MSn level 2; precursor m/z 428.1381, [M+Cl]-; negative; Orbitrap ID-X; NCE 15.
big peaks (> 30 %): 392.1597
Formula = C22H23N3O4
Fragments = 392.1597 C22H22N3O4-
Neutral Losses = ClH (hydrogen chloride) to 392.1597
Class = Diazanaphthalenes / Benzodiazines
Smiles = C#Cc1cccc(Nc2ncnc3cc(OCCOC)c(OCCOC)cc23)c1
Name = Erlotinib
